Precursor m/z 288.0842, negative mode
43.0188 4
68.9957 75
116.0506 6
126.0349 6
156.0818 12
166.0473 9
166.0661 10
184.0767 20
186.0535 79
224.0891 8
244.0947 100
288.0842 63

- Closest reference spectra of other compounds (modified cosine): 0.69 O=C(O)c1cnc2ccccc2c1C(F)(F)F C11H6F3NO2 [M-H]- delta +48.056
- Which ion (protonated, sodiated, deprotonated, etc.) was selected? [M-H]-
- Top-ranked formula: C13H14F3NO3
- Peak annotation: 244.0947 C12H13F3NO-; 186.0535 C9H7F3N-; 184.0767 C12H10NO-; 156.0818 C11H10N-; 68.9957 CF3-
- Canonical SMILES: O=C(O)c1ccc(CN2CCOCC2)c(C(F)(F)F)c1
- Instrument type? Orbitrap ID-X, MSn scans merged into one pseudo-MS2
- CE: NCE 20/30/40/60 merged
